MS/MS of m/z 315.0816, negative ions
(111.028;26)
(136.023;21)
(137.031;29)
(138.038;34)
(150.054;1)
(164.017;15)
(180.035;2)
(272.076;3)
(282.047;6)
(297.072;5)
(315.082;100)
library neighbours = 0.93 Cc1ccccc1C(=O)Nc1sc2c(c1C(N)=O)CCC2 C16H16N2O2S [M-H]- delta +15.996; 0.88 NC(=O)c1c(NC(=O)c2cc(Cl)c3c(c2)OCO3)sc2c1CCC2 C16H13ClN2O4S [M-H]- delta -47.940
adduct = [M-H]-
neutral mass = 316.0882
candidate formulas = C16H13F5O (+0.7 ppm), C16H16N2O3S (+2.3 ppm), C13H17F5OS (-10.0 ppm); 66 CHNOPSFCl formulas within 10 ppm
formula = C16H16N2O3S
precursor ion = C16H15N2O3S-
fragments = 138.038 C7H8NS-; 137.031 C7H7NS-; 136.023 C7H6NS-
smiles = c1(C(N)=O)c(NC(=O)c2cccc(OC)c2)sc2c1CCC2
instrument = Bruker timsTOF Pro 2
collision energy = 20/40/60 eV combined
ccs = 176.2
